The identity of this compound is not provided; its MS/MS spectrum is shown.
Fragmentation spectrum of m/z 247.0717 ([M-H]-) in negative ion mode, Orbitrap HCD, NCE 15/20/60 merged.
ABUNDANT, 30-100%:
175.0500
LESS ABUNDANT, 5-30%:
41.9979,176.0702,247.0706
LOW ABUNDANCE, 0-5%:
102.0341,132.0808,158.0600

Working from [M-H]-: M = 247.0717 + 1.0073 = 248.0790 Da.
5 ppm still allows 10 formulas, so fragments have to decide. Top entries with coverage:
C7H13ClN6O2 +0.5 ppm, 18%
C10H14F2N2OS -2.1 ppm, 21%
C7H12F4N2O3 +2.3 ppm, 17%
C12H12N2O4 -2.9 ppm, 100%
The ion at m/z 175.0500 discriminates the candidates: C12H12N2O4 gives C9H7N2O2-, while C10H14F2N2OS offers no subformula.
Best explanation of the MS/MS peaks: C12H12N2O4 (-2.9 ppm, RDBE 8).
Interpreting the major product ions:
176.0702 C10H10NO2-, loss of C2HNO2
175.0500 C9H7N2O2-, loss of C3H4O2
132.0808 C9H10N-, loss of C3HNO4
41.9979 CNO-, loss of C11H11NO3; cyanate
Chemical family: Azolidines / Imidazolidines
Best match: O=C(O)CCC1(c2ccccc2)NC(=O)NC1=O [C12H12N2O4]
